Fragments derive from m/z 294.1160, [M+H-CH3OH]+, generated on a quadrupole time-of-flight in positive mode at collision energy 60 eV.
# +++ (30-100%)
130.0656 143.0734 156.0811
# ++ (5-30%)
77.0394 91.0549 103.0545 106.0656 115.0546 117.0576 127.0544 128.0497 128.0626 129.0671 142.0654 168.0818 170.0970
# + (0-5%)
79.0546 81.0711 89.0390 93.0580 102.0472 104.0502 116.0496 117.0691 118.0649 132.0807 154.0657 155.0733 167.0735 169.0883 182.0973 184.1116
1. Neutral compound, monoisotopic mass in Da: 325.1348
2. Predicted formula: C16H23NO4S
3. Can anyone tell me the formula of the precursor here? C15H20NO3S+
4. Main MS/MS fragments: 156.0811 C11H10N+, 143.0734 C10H9N+, 130.0656 C9H8N+
5. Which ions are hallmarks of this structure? 77.0394 = phenyl
6. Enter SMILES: COC(CS(=O)(=O)N1CC2(CCCC2)c2ccccc21)OC
7. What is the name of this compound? 1'-(2,2-dimethoxyethanesulfonyl)-1',2'-dihydrospiro[cyclopentane-1,3'-indole]
